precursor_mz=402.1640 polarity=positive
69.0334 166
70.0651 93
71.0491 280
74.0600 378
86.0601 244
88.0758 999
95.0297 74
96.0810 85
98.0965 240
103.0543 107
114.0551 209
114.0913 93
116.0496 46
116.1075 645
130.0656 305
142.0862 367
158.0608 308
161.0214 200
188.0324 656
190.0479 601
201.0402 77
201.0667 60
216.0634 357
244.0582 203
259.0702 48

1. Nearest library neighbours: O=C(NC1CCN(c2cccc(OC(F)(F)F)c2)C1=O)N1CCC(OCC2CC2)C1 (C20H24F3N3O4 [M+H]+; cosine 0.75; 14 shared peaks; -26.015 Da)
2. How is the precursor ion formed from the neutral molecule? [M+H]+
3. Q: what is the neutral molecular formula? C18H22F3N3O4
4. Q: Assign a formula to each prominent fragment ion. 190.0479 C8H7F3NO+, 188.0324 C8H5F3NO+, 116.1075 C6H14NO+, 88.0758 C4H10NO+, 74.0600 C3H8NO+
5. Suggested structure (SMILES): CCN(C(=O)NC1CCN(c2cccc(OC(F)(F)F)c2)C1=O)C1CCOC1
6. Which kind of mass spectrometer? Bruker timsTOF Pro 2
7. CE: 60 eV
8. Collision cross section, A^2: 192.3
